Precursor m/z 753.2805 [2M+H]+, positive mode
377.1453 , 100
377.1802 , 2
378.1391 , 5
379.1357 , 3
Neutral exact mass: 376.1369. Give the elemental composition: C18H21FN4O2S. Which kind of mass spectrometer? Bruker timsTOF Pro 2. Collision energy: 20 eV. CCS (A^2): 269.0.
